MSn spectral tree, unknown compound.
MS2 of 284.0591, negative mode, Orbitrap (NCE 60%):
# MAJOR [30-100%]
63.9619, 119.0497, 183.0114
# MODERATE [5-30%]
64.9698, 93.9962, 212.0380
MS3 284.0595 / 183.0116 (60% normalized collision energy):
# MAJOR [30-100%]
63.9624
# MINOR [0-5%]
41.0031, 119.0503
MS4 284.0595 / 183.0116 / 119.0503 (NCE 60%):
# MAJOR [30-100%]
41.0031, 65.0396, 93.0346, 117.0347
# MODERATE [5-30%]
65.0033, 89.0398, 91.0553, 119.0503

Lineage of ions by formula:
C12H14NO5S-, minus C4H7NO2 gives C8H7O3S-, minus O2S gives C8H7O-
Adduct	[M-H]-
Formula	C12H15NO5S
Smiles	CC(C(=O)O)N(C)S(=O)(=O)c1ccc2c(c1)CCO2
Name	2-(N-methyl-2,3-dihydro-1-benzofuran-5-sulfonamido)propanoic acid
